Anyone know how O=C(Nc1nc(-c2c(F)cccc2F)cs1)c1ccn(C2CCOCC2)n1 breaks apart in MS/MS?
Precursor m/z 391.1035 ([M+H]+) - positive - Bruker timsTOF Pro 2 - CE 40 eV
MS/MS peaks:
83.0502 25 C5H7O+
95.0246 34
213.0300 100 C9H7F2N2S+
214.0285 11
225.0300 58
239.0095 9 C10H5F2N2OS+
289.0362 22 C13H7F2N4S+
307.0467 24 C13H9F2N4OS+
319.0474 3 C14H9F2N4OS+
Collision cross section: 190.3
